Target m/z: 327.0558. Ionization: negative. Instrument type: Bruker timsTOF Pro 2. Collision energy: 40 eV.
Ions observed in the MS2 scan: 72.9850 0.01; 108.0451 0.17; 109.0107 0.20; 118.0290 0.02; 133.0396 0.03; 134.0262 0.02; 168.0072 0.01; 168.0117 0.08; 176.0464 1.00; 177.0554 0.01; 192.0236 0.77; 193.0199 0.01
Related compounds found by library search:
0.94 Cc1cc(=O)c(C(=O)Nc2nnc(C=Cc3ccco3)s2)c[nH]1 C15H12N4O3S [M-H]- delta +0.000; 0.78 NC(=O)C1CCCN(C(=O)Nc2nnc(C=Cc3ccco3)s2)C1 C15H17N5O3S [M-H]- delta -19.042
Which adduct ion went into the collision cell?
[M-H]-
Which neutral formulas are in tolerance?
C15H12N4O3S (+0.2 ppm), C12H10F2N4O5 (+3.5 ppm), C21H13O2P (-6.8 ppm); 90 CHNOPSFCl formulas within 10 ppm
Neutral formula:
C15H12N4O3S
Major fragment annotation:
192.0236 C8H6N3OS-; 133.0396 C7H5N2O-; 108.0451 C6H6NO-
Structure, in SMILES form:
n1nc(NC(=O)c2ccc(C)[nH]c2=O)sc1C=Cc1ccco1
